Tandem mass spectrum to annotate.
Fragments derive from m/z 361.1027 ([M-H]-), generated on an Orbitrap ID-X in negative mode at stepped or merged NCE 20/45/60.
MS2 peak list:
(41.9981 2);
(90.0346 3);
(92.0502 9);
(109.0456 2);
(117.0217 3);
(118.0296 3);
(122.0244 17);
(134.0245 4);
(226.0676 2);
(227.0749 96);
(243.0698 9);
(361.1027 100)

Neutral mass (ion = [M-H]-): 361.1027 + 1.0073 = 362.1100 Da.
The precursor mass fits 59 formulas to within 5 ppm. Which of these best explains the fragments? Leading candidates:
C18H19FN2O3S -0.2 ppm, 100%
C13H20ClFN6OS +2.2 ppm, 100%
C12H20FN6O2PS +2.7 ppm, 100%
Rather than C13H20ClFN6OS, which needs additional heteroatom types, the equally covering C18H19FN2O3S is selected (-0.2 ppm, RDBE 10).
Diagnostic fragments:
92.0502 C6H6N-, loss of C12H12FNO3S
90.0346 C6H4N-, loss of C12H14FNO3S
Here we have 4-fluoro-3-methyl-N-[4-(pyrrolidine-1-sulfonyl)phenyl]benzamide, C18H19FN2O3S, whose SMILES is C1CCCN1S(=O)(=O)c1ccc(NC(=O)c2ccc(F)c(C)c2)cc1.
